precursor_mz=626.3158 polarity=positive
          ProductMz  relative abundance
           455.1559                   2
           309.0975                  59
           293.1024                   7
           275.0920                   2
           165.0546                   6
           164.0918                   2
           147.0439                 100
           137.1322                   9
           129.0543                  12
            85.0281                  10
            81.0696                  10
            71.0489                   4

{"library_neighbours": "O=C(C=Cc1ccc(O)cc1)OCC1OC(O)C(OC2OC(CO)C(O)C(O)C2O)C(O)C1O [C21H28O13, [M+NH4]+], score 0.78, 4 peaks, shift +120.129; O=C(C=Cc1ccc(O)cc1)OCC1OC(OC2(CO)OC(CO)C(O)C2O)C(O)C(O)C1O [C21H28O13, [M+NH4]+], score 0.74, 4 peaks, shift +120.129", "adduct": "[M+NH4]+", "formula": "C31H44O12", "fragments": "309.0975 C15H17O7+; 147.0439 C9H7O2+; 129.0543 C6H9O3+; 85.0281 C4H5O2+; 81.0696 C6H9+", "smiles": "CC(C)=CCCC(C)=CCOC1OC(CO)C(OC(=O)C=Cc2ccc(O)cc2)C(OC2OC(C)C(O)C(O)C2O)C1O", "name": "ligurobustoside C", "instrument": "Orbitrap ID-X", "collision_energy": "20% (normalized)"}
